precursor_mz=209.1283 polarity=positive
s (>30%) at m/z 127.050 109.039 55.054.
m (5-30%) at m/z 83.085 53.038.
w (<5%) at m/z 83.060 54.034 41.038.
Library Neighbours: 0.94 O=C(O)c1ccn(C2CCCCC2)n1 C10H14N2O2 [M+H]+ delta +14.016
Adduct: [M+H]+
Candidate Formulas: C11H16N2O2 (-0.7 ppm), C6H17ClN6 (+3.4 ppm)
Formula: C11H16N2O2
Smiles: n1c(C(=O)O)cc(C)n1C1CCCCC1
Instrument: Orbitrap ID-X
Collision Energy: NCE 60%
